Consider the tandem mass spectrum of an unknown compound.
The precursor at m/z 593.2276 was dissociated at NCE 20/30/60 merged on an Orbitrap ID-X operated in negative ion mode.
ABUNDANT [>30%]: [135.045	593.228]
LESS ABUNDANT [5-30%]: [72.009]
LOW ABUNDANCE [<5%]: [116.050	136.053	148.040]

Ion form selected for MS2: [M-H]-
Write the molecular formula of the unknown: C35H34N2O7
Tentative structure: Cc1cc(CNC(CO)C(=O)O)c(OCc2cccc(C#N)c2)cc1OCc1cccc(-c2ccc3c(c2)OCCO3)c1C
